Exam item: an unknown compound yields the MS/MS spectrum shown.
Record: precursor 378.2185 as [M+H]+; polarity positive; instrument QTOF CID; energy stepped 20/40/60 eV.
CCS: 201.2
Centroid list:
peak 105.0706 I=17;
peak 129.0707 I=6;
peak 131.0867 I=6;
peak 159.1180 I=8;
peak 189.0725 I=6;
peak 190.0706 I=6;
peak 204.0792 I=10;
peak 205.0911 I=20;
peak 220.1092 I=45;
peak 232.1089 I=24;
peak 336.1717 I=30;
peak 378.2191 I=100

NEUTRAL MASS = 377.2103
FRAGMENTS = 336.1717 C20H22N3O2+; 232.1089 C12H14N3O2+; 220.1092 C11H14N3O2+
FORMULA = C23H27N3O2
GROUPS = amide, benzene ring, pyridine, pyrrolidine
SMILES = Cc1ccc(C2CC(C)N(C(=O)c3cc(C(C)C)nc4onc(C)c34)C2)cc1
NAME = 2-methyl-1-[3-methyl-6-(propan-2-yl)-[1,2]oxazolo[5,4-b]pyridine-4-carbonyl]-4-(4-methylphenyl)pyrrolidine
